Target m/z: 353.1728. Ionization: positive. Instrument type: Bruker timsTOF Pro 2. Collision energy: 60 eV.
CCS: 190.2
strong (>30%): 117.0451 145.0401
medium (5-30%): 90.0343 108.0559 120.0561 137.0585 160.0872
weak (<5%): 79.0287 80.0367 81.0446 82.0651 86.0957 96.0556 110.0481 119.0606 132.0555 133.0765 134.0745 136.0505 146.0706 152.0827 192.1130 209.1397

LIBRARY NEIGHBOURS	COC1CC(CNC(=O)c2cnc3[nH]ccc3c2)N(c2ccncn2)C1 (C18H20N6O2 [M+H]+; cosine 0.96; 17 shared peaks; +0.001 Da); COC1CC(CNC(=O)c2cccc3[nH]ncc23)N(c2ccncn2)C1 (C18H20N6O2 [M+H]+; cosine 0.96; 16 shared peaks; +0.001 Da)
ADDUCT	[M+H]+
FORMULA	C18H20N6O2
FRAGMENTS	160.0872 C9H10N3+; 145.0401 C8H5N2O+; 120.0561 C6H6N3+; 117.0451 C7H5N2+; 108.0559 C5H6N3+
SMILES	COC1CC(CNC(=O)c2ccc3[nH]cnc3c2)N(c2ccncn2)C1
NAME	N-{[(2R,4R)-4-methoxy-1-(pyrimidin-4-yl)pyrrolidin-2-yl]methyl}-1H-1,3-benzodiazole-5-carboxamide
